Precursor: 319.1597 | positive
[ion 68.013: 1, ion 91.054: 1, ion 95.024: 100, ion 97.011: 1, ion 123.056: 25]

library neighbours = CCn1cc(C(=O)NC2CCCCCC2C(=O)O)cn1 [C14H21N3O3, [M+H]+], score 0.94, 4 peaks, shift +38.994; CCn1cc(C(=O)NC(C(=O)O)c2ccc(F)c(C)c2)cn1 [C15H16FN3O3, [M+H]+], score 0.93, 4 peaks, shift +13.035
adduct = [M+H]+
formula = C16H22N4OS
smiles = CCn1cc(C(=O)N(C)CC2CCCc3sc(C)nc32)cn1
instrument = Bruker timsTOF Pro 2
collision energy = 60 eV
ccs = 176.8
